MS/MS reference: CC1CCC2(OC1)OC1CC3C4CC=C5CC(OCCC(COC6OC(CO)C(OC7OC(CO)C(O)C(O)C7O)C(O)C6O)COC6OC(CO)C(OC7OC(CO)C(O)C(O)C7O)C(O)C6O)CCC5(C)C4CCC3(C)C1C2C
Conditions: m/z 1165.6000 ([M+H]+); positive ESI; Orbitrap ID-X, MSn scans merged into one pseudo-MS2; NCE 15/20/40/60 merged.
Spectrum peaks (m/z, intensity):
5-30%: 81.0696 103.0751 105.0696 133.1012 145.1010 147.1168 157.1017 159.1169 283.2432
above 30% of base peak: 121.0858 253.1956 397.3113
